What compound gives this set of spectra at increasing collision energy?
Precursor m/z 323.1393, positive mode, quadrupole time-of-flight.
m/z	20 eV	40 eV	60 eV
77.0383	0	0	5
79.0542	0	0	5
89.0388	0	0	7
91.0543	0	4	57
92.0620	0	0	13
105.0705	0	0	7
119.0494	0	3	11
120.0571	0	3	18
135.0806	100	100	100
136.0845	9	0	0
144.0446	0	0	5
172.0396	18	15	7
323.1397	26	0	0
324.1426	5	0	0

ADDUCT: [M+H]+
FRAGMENTS: 172.0396 C10H6NO2+, 135.0806 C9H11O+, 120.0571 C8H8O+, 119.0494 C8H7O+, 92.0620 C7H8+, 91.0543 C7H7+
FORMULA: C19H18N2O3
SMILES: COc1ccc(CNC(=O)c2c[nH]c(=O)c3ccccc23)cc1C
